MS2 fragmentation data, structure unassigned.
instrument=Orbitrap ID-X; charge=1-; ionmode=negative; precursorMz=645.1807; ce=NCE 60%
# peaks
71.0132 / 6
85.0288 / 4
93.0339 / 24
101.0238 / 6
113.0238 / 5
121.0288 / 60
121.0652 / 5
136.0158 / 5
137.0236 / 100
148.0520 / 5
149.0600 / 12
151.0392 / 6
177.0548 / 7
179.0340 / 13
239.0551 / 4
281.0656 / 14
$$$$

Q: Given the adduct [M+HCOO]-, what is the neutral mass? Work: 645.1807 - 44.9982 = 600.1825 Da.
At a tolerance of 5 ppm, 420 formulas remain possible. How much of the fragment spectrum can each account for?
C27H32N6O6S2 0.0 ppm, 100%
C20H34Cl2N8O9 -0.1 ppm, 100%
C29H35F3O6S2 -0.4 ppm, 100%
C30H32O13 -3.0 ppm, 100%
Result: C30H32O13 (-3.0 ppm, RDBE 15). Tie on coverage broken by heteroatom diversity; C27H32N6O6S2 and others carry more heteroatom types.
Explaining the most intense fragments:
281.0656 C13H13O7-, loss of C18H20O8
179.0340 C9H7O4-, loss of C22H26O11
137.0236 C7H5O3-, loss of C24H28O12
121.0288 C7H5O2-, loss of C24H28O13
93.0339 C6H5O-, loss of C25H28O14
Structure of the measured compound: mudanpioside C, C30H32O13, CC12CC3(O)OC(O1)C1(COC(=O)c4ccccc4)C3CC21OC1OC(COC(=O)c2ccc(O)cc2)C(O)C(O)C1O.
NP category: Terpenoids; Monoterpenoids; Pinane monoterpenoids
